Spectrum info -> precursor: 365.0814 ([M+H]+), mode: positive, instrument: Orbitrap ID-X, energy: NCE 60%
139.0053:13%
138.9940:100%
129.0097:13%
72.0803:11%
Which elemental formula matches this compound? C18H18Cl2N2O2
Ring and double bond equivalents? 10
Tentative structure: O=C(NCCCCNC(=O)c1cccc(Cl)c1)c1cccc(Cl)c1
